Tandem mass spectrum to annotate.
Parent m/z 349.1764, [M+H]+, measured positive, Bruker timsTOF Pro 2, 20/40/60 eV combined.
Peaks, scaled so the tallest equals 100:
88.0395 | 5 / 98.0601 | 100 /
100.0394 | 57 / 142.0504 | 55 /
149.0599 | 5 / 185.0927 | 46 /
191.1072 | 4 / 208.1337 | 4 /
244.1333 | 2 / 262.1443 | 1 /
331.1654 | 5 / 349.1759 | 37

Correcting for [M+H]+, the parent compound comes out at 349.1764 - 1.0073 = 348.1691 Da.
54 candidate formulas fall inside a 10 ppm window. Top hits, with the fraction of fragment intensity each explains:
C11H24N8O3S -0.2 ppm, 99%
C18H24N2O5 +1.7 ppm, 100%
C13H25ClN6O3 +4.2 ppm, 97%
C12H25N6O4P +4.7 ppm, 100%
C11H21FN8O4 +6.2 ppm, 98%
Parsimony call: C18H24N2O5 (+1.7 ppm, RDBE 8) beats C12H25N6O4P, which covers the fragments equally but needs more heteroatom kinds.
Peak-by-peak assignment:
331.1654 C18H23N2O4+, loss of water (H2O)
185.0927 C8H13N2O3+, loss of C10H12O2
149.0599 C9H9O2+, loss of C9H16N2O3
142.0504 C6H8NO3+, loss of C12H17NO2
100.0394 C4H6NO2+, loss of C14H19NO3
98.0601 C5H8NO+, loss of C13H17NO4
88.0395 C3H6NO2+, loss of C15H19NO3
Structural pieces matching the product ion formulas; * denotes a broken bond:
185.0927 *CCNC(=O)CCN1CCOC1=O
142.0504 *C(=O)CCN1CCOC1=O
100.0394 *CN1CCOC1=O
98.0601 *CCNC(=O)CC*
Assigned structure CC1(C)Cc2cccc(OCCNC(=O)CCN3CCOC3=O)c2O1; molecular formula C18H24N2O5.
